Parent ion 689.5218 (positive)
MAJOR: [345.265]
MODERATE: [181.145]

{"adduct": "[2M+H]+", "formula": "C20H32N4O", "smiles": "Cn1cnnc1CC1CCN(C(=O)C2CCC3CCCCC3C2)CC1", "instrument": "Bruker timsTOF Pro 2", "collision_energy": "40 eV", "ccs": "259.4"}
